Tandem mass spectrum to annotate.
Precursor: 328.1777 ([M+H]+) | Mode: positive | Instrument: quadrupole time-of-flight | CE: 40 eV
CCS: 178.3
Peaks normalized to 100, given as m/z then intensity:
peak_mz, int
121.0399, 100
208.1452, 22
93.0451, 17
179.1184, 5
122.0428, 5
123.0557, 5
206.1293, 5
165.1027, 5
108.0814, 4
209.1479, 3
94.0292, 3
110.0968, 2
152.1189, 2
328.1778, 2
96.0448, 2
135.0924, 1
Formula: C17H21N5O2
Smiles: CCc1nnc(C23CCCC2CN(C(=O)c2cncnc2C)C3)o1
